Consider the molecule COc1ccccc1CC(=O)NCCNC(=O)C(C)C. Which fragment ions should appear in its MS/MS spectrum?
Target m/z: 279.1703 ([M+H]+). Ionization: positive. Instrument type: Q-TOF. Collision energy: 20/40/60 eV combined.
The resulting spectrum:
91.0554 [75] 93.0710 [6] 113.1079 [3] 114.0923 [100] 121.0657 [70]
131.1186 [34] 176.0950 [2] 191.1187 [37] 192.1039 [42] 209.1294 [12]
279.1712 [12]
Ion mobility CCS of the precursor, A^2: 168.3
